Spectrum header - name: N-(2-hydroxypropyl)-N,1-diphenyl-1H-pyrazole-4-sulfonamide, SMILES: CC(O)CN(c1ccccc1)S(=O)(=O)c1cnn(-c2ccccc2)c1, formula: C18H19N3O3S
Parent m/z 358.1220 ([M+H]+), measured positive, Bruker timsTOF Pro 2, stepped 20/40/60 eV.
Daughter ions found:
106.066 (100) "C7H8N+"
358.123 (58) "C18H20N3O3S+"
151.100 (49) "C9H13NO+"
144.069 (37) "C9H8N2+"
143.061 (21) "C9H7N2+"
207.023 (15)
117.058 (10) "C8H7N+"
77.039 (8) "C6H5+"
104.050 (7) "C7H6N+"
132.082 (6) "C9H10N+"
115.055 (6) "C9H7+"
134.097 (5) "C9H12N+"
91.042 (4) "C6H5N+"
209.038 (4) "C9H9N2O2S+"
340.112 (4) "C18H18N3O2S+"
90.047 (2) "C7H6+"
CCS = 185.0
